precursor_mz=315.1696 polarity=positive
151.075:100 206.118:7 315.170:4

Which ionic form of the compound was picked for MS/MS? [M+H]+
Identify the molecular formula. C18H22N2O3
Which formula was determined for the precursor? C18H23N2O3+
Which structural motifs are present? methoxy, tertiary amine, benzene ring, pyridine
Structure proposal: COc1cccc(CN2CC(Oc3ccnc(C)c3)C2)c1OC
Which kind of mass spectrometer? Orbitrap ID-X
CE: NCE 15
